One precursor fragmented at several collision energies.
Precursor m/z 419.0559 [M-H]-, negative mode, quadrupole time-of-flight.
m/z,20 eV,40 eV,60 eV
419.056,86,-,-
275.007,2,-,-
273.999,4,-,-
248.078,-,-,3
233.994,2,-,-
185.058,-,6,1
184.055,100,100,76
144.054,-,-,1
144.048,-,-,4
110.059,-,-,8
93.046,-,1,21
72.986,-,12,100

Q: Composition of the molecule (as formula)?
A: C16H16ClF3N4O2S
Q: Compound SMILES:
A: n1nc(C2CCOCC2)sc1NC(=O)NCc1ccc(Cl)c(C(F)(F)F)c1
